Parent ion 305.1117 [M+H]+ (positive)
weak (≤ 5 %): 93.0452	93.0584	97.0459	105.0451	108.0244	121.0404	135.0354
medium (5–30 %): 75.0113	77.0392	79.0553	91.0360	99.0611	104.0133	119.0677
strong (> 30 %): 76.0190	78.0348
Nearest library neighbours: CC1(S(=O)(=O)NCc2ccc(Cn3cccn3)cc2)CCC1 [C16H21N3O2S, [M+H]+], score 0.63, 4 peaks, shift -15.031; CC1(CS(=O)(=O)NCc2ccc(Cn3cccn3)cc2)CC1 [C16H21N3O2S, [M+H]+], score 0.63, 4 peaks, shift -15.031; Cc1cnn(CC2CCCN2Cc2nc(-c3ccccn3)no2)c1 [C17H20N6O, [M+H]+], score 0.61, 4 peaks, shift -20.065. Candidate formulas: C8H21N2O8P (+2.9 ppm), C13H15F3N2O3 (+3.1 ppm), C16H14F2N2O2 (+6.9 ppm), C8H13F5N6O (-8.8 ppm); 47 CHNOPSFCl formulas within 10 ppm. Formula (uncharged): C13H15F3N2O3. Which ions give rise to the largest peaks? 119.0677 C6H9F2+, 104.0133 C6H2NO+, 99.0611 C6H8F+. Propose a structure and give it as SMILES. CCC(C)C(NC(=O)c1ccnc(C(=O)O)c1)C(F)(F)F. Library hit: 4-[(1,1,1-trifluoro-3-methylpentan-2-yl)carbamoyl]pyridine-2-carboxylic acid. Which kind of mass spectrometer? Bruker timsTOF Pro 2. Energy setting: 60 eV. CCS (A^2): 171.8.
